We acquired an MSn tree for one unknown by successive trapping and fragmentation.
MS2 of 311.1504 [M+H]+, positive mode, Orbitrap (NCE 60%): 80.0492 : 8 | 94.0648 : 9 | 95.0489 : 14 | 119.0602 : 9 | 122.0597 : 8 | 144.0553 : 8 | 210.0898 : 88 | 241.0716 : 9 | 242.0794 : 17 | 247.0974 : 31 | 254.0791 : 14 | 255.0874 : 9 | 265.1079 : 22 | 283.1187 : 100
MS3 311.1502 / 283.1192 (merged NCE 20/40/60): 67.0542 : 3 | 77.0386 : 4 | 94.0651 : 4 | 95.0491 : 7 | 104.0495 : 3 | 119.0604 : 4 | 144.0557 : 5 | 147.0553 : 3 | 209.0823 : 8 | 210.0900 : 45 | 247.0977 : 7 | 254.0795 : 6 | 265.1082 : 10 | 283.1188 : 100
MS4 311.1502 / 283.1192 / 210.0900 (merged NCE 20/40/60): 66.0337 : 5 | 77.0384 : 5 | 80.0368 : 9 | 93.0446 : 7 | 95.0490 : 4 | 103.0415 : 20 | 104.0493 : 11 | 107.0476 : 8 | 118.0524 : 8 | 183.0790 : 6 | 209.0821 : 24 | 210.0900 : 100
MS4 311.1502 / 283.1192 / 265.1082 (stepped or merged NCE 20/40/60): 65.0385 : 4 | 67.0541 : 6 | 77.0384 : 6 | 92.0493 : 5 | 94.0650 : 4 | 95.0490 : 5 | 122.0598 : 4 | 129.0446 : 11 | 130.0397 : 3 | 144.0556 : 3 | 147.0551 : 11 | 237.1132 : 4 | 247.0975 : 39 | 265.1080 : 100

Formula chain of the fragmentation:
C17H19N4O2+, minus C2H4 gives C15H15N4O2+, minus C3H5O2 gives C12H10N4+
C17H19N4O2+, minus C2H4 gives C15H15N4O2+, minus H2O gives C15H13N4O+
Give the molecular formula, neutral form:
C17H18N4O2
Chemotaxonomic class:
Triazoles
Give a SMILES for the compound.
CCCc1c(C(=O)OCC)cnc2nc(-c3ccccc3)nn12
